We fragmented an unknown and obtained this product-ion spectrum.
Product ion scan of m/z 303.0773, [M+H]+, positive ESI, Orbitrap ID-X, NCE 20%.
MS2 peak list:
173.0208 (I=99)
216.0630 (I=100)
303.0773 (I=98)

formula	C13H13F3N2OS
smiles	CCSC1=NCCN1C(=O)c1ccc(C(F)(F)F)cc1
